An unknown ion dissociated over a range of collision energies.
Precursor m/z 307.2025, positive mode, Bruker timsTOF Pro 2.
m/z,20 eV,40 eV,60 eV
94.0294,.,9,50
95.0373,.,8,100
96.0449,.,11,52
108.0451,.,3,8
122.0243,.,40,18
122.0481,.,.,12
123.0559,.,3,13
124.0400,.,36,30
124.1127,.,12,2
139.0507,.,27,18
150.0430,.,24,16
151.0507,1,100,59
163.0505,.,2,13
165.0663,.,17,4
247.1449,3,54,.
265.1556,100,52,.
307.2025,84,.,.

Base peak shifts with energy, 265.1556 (C14H21N2O3+) first, then 95.0373 (C5H5NO+) at the top of the ramp.
1. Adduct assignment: [M+H]+
2. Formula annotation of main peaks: 265.1556 C14H21N2O3+; 247.1449 C14H19N2O2+; 165.0663 C8H9N2O2+; 163.0505 C8H7N2O2+; 151.0507 C7H7N2O2+; 150.0430 C7H6N2O2+; 139.0507 C6H7N2O2+; 124.1127 C8H14N+
3. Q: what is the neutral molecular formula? C17H26N2O3
4. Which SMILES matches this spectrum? CC(C)Oc1cncc(C(=O)NCC(O)C2CCCCC2)c1
